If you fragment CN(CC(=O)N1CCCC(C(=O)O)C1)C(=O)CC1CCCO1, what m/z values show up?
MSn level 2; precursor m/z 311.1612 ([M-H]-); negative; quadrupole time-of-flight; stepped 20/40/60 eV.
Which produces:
87.057 ... 80 C3H7N2O-
128.072 ... 988 C6H10NO2-
155.119 ... 412 C8H15N2O-
199.109 ... 373 C9H15N2O3-
267.172 ... 105 C14H23N2O3-
311.162 ... 999 C15H23N2O5-
Ion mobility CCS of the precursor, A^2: 172.8
